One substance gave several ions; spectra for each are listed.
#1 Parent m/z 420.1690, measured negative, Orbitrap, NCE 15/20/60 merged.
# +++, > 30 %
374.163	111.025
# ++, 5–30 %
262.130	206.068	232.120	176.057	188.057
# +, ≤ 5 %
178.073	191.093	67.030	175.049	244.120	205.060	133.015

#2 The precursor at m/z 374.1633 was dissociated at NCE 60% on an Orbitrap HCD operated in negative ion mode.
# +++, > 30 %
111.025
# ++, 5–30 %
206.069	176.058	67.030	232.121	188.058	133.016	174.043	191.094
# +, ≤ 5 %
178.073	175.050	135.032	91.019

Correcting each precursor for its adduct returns 375.1708 from 420.1690 as [M+HCOO]-; 375.1706 from 374.1633 as [M-H]-.
formula	C18H22FN5O3
fragments	from the [M-H]- precursor, 232.121 C11H14N5O-, 188.058 C8H6N5O-, 176.058 C7H6N5O-, 133.016 C5HN4O-, 111.025 C6H4FO-
smiles	CC(C)(C)n1ncc2c(=O)[nH]c(NCC(O)COc3ccc(F)cc3)nc21
